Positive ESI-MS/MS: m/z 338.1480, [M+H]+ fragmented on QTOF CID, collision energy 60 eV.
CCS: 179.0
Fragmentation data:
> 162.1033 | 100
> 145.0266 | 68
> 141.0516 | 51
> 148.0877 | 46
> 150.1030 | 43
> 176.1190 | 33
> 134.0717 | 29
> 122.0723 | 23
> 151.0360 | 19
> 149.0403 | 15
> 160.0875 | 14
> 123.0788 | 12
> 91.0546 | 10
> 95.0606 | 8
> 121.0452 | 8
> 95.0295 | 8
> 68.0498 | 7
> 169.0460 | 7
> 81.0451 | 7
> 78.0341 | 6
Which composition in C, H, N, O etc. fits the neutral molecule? C17H18F3N3O. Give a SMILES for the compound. FC(F)(F)c1ccc(OCCn2nc(C3CC3)nc2C2CC2)cc1. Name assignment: 3,5-dicyclopropyl-1-{2-[4-(trifluoromethyl)phenoxy]ethyl}-1H-1,2,4-triazole.
